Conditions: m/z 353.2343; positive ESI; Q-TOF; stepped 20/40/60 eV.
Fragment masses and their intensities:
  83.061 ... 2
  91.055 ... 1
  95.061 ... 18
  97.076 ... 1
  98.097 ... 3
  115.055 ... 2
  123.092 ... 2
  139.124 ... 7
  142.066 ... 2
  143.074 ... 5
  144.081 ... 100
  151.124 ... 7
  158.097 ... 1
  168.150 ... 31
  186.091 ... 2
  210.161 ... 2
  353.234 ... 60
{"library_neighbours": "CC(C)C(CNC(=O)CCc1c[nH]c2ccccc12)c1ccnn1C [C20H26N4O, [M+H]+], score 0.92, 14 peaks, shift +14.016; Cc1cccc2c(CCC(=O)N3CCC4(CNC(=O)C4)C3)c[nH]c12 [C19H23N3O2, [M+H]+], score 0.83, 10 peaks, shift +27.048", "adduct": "[M+H]+", "formula": "C21H28N4O", "fragments": "168.150 C9H18N3+; 151.124 C9H15N2+; 144.081 C10H10N+; 143.074 C10H9N+; 139.124 C8H15N2+; 95.061 C5H7N2+", "smiles": "Cc1cccc2c(CCC(=O)NCC(c3ccnn3C)C(C)C)c[nH]c12"}
